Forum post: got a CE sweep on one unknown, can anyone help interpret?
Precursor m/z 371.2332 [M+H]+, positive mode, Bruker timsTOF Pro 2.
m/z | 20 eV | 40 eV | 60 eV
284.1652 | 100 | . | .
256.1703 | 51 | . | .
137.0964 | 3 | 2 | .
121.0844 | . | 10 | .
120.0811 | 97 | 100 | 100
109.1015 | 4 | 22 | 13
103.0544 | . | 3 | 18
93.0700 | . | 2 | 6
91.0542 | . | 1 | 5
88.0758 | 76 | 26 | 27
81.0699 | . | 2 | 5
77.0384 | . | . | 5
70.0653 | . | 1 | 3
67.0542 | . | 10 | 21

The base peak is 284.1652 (C18H22NO2+) when the collision energy is low and 120.0811 (C8H10N+) when it is high.
fragments: 284.1652 C18H22NO2+; 256.1703 C17H22NO+; 120.0811 C8H10N+; 109.1015 C8H13+; 103.0544 C8H7+; 88.0758 C4H10NO+; 67.0542 C5H7+
formula: C22H30N2O3
smiles: O=C(NC(Cc1ccccc1)C(=O)N1CCOCC1)C1CCC2CC2CC1
name: N-[1-(morpholin-4-yl)-1-oxo-3-phenylpropan-2-yl]bicyclo[5.1.0]octane-4-carboxamide
